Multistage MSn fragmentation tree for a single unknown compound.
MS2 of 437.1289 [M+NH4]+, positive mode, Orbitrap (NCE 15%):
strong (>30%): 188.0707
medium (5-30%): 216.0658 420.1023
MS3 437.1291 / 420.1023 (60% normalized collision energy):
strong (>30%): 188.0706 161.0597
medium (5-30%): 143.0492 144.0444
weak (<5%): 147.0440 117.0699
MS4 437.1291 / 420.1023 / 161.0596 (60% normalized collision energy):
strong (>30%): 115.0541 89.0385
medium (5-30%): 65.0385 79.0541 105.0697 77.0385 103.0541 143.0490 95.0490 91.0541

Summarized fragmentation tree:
C19H22FN4O5S+, minus H3N gives C19H19FN3O5S+
formula: C19H18FN3O5S
smiles: c12ccc(C)cc1C(=O)N(C(C)C(=O)Nc1ccc(F)c(NS(C)(=O)=O)c1)C2=O
